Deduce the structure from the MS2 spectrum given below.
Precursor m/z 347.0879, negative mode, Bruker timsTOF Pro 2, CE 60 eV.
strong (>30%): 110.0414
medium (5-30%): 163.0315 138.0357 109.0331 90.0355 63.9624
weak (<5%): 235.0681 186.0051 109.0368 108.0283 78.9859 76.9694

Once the [M-H]- adduct is accounted for, M = 347.0879 + 1.0073 = 348.0952 Da.
Accurate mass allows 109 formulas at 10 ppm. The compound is C17H17FN2O3S (+2.3 ppm, 10 rings plus double bonds).
Sub-formulas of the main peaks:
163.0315 C8H4FN2O-, loss of C9H12O2S
138.0357 C7H5FNO-, loss of C10H11NO2S
110.0414 C6H5FN-, loss of C11H11NO3S
63.9624 O2S-, loss of C17H16FN2O
Rough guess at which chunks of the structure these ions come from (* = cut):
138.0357 *Nc1ccc(F)cc1C(*)=O
110.0414 *Nc1ccc(F)cc1*
Note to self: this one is CS(=O)(=O)Nc1ccc(F)cc1C(=O)N1CCc2ccccc2C1, C17H17FN2O3S.
